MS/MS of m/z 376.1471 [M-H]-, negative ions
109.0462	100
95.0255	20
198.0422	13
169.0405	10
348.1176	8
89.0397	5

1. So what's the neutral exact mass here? 377.1540
2. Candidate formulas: C22H20FN3O2 (+1.1 ppm), C19H24FN3O2S (-7.8 ppm), C13H23F4N3O5 (-8.0 ppm), C15H27ClF3NO4 (-9.8 ppm); 98 CHNOPSFCl formulas within 10 ppm
3. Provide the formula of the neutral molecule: C22H20FN3O2
4. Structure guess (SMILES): O=C(NC1(Cc2cccc(F)c2)CCC1)c1cccc(Oc2cnccn2)c1
5. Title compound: N-{1-[(3-fluorophenyl)methyl]cyclobutyl}-3-(pyrazin-2-yloxy)benzamide
6. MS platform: Bruker timsTOF Pro 2
7. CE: 40 eV
8. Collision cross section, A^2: 194.6
